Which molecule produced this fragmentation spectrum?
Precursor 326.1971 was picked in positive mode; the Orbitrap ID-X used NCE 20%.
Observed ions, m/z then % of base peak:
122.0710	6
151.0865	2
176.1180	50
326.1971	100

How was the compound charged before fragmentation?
[M+H]+
Theoretical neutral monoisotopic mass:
325.1903
Precursor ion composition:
C18H24N5O+
Formula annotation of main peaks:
176.1180 C10H14N3+; 122.0710 C6H8N3+
Peak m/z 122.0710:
C6H8N3+
Fragment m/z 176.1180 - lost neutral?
C8H10N2O
Neutral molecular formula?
C18H23N5O
What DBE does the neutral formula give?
10
Does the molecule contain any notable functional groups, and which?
piperidine, pyrimidine
Which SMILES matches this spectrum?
Cc1ccnc(N2CCC(n3nc4c(cc3=O)CCCC4)CC2)n1
